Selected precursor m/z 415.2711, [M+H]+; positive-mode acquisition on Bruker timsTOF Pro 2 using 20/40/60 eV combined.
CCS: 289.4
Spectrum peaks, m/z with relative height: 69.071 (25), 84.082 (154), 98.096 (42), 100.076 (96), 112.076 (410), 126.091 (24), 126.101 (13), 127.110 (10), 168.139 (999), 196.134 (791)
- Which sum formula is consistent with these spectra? C23H34N4O3
- Functional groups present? amide; lactam; pyridine; piperidine
- Annotated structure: CC(C)CC(C(=O)N1CCC(CNC(=O)c2ccccn2)CC1)N1CCCCC1=O
